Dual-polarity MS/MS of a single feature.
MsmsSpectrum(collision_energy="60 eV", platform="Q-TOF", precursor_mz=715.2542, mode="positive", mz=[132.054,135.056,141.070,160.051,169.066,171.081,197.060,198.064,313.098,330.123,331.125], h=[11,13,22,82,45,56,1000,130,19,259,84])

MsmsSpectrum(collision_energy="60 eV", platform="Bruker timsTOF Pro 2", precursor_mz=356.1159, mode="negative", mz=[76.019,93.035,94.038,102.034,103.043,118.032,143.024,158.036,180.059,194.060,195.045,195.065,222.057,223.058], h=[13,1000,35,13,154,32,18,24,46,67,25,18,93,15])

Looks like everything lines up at 357.1235 from 715.2542 as [2M+H]+; 357.1232 from 356.1159 as [M-H]- neutral.
Top-ranked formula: C20H15N5O2. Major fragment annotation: from the [M-H]- precursor, 194.060 C13H8NO-; 118.032 C7H4NO-; 103.043 C7H5N-; 93.035 C6H5O-. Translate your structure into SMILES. O=C(Nc1cccc(-c2nnn[nH]2)c1)c1cccc(Oc2ccccc2)c1.
